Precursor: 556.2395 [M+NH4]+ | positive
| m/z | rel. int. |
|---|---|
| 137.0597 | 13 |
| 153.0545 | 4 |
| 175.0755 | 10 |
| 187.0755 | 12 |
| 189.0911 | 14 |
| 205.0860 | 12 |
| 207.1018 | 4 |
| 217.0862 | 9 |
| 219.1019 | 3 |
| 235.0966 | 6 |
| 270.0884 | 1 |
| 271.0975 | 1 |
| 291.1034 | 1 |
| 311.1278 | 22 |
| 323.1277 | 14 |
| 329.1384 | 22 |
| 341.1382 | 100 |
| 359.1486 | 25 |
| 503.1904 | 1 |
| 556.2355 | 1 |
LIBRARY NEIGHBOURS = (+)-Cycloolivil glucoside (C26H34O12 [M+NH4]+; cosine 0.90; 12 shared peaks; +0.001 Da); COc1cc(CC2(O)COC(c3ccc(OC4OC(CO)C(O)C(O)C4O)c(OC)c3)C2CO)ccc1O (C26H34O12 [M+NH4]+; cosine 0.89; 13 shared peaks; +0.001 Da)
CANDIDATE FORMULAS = C26H34O12 (+1.2 ppm), C25H38ClF3N2OS2 (-1.8 ppm), C24H37Cl2F5O3 (+3.1 ppm), C21H34F4O11 (+3.6 ppm); 227 CHNOPSFCl formulas within 5 ppm
FORMULA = C26H34O12
NP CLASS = Shikimates and Phenylpropanoids / Lignans
SMILES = COc1cc(C(O)C2COC(c3ccc(OC4OC(CO)C(O)C(O)C4O)c(OC)c3)C2CO)ccc1O
NAME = challenge-125
INSTRUMENT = Orbitrap ID-X
COLLISION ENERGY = NCE 15%
